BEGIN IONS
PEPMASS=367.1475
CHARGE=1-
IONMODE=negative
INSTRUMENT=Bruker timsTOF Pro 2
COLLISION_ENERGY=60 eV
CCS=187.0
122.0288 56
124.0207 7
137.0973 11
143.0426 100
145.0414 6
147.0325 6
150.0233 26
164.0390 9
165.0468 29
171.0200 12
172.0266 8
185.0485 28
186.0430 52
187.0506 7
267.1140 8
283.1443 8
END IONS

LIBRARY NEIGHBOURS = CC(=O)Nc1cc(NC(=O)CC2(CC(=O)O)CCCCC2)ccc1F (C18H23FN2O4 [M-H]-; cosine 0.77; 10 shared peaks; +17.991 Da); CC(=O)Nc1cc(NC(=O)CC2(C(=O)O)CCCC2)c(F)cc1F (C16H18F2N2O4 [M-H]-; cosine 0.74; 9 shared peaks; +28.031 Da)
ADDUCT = [M-H]-
FORMULA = C18H22F2N2O4
FRAGMENTS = 186.0430 C10H6N2O2-; 165.0468 C8H6FN2O-; 150.0233 C7H3FN2O-; 143.0426 C6H5F2N2-; 122.0288 C6H3FN2-
RDBE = 8
GROUPS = carboxylic acid, amide, benzene ring, aryl fluoride
SMILES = CC(=O)Nc1cc(NC(=O)CC2(CC(=O)O)CCCCC2)c(F)cc1F
